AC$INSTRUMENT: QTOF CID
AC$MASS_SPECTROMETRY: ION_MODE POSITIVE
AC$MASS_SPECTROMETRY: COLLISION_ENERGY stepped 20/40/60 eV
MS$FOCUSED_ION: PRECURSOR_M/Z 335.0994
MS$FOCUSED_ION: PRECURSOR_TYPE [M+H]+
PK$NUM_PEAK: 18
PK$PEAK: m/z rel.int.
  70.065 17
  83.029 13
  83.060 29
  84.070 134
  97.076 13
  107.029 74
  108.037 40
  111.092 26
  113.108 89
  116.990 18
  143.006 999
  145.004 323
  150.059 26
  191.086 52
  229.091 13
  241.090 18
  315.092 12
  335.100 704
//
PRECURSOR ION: C14H21ClFN2O2S+
FRAGMENTS: 143.006 C7H5ClF+; 113.108 C6H13N2+; 84.070 C4H8N2+
FORMULA: C14H20ClFN2O2S
RDBE: 5
SMILES: O=S(C)(=O)CCN1CCN(Cc2ccc(F)cc2Cl)CC1
NAME: 1-[(2-chloro-4-fluorophenyl)methyl]-4-(2-methanesulfonylethyl)piperazine
